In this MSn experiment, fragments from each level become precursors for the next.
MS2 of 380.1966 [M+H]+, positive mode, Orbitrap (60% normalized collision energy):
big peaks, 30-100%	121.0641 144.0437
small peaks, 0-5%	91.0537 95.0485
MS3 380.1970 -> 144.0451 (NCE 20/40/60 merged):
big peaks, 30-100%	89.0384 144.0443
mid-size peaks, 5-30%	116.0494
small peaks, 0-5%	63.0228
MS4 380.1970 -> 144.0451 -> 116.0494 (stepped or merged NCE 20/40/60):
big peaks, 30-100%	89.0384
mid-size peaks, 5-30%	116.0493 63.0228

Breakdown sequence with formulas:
C22H26N3O3+ -(C13H20N2O2)-> C9H6NO+ -(CO)-> C8H6N+
- Which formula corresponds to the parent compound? C22H25N3O3
- Assigned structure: COc1ccc(CNC(=O)C(NC(=O)c2cc3ccccc3[nH]2)C(C)C)cc1
- Substance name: EiM08-08769
